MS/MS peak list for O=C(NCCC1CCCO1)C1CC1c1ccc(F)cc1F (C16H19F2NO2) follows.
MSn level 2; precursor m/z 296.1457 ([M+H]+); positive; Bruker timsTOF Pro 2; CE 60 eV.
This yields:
M/Z,norm. int.
127.0358,100
133.0452,92
163.0360,67
151.0359,31
143.0296,30
153.0516,22
79.0542,6
123.0229,6
